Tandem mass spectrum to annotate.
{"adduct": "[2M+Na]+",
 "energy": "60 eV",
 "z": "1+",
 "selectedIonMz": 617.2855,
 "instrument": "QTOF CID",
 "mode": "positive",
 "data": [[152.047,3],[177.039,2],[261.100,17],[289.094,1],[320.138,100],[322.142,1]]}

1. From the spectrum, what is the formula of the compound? C17H19N3O2
2. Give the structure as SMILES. CNC(=O)C1(NC(=O)c2nccc3ccccc23)CCCC1
3. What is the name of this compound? N-[1-(methylcarbamoyl)cyclopentyl]isoquinoline-1-carboxamide
